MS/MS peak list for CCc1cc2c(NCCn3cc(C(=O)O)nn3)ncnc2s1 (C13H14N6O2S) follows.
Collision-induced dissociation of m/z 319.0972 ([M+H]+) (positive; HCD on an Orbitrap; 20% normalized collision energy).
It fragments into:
179.0508 3
179.0644 4
204.0594 8
206.0750 100
247.1018 3
275.1081 10
